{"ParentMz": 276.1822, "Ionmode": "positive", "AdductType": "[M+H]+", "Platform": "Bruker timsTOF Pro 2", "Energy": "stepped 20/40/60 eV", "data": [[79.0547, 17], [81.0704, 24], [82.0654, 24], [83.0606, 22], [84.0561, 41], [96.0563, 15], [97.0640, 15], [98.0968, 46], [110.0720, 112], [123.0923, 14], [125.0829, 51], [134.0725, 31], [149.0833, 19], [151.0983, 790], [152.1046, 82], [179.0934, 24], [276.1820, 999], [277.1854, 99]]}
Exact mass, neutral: 275.1746
Looking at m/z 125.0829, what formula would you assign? C5H9N4+
Identify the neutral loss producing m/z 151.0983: C7H11NO
Formula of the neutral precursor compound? C14H21N5O
Determine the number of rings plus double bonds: 7
Functional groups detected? amide, tertiary amine
Any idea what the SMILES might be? CC1=CCCN(C(=O)C2Cn3c(C)nnc3CN2C)C1
